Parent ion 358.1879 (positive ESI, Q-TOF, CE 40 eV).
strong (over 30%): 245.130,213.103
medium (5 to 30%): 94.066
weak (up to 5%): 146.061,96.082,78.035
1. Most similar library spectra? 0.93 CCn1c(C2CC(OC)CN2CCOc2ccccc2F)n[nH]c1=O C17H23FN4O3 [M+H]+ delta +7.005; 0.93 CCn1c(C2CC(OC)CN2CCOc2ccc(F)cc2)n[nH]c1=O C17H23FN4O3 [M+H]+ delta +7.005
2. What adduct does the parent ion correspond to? [M+H]+
3. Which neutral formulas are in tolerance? C18H23N5O3 (+1.5 ppm), C17H28ClN3O3 (-3.6 ppm), C12H25F2N5O5 (-4.9 ppm), C13H29FN3O5P (-6.3 ppm); 46 CHNOPSFCl formulas within 10 ppm
4. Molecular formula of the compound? C18H23N5O3
5. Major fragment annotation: 245.130 C14H17N2O2+, 213.103 C13H13N2O+, 94.066 C6H8N+
6. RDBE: 10
7. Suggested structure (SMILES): CCn1c(C2CC(OC)CN2CCOc2ccc(C#N)cc2)n[nH]c1=O
